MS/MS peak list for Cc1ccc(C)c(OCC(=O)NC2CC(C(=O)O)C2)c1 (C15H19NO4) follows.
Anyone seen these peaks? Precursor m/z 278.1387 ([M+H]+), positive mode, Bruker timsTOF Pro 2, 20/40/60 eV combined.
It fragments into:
77.0388 (20), 79.0539 (11), 84.0446 (60), 98.0606 (100), 103.0549 (25), 105.0696 (61), 107.0859 (15), 110.0598 (14), 135.0807 (54), 139.0633 (44), 163.0760 (26), 260.1274 (58)
